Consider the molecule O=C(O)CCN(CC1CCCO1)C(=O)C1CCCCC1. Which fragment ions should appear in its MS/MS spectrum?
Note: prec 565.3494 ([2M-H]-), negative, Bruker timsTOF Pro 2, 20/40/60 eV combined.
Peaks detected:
big peaks, above 30% of base peak:
210.1505	282.1719
mid-size peaks, 5-30%:
126.0922	172.0976
Ion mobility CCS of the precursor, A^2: 244.4
